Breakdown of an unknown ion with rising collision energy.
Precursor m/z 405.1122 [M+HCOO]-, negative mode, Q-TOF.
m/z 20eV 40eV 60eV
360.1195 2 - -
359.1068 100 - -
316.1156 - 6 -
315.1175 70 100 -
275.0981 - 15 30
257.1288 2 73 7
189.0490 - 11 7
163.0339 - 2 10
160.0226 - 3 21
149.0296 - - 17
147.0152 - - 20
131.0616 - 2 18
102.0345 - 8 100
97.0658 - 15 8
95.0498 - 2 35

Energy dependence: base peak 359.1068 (C18H19N2O4S-) at low CE -> 102.0345 (C7H4N-) at high CE.
{"formula": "C18H20N2O4S", "smiles": "O=C(O)c1csc(-c2cccc(CNC(=O)C3(O)CCCCC3)c2)n1"}
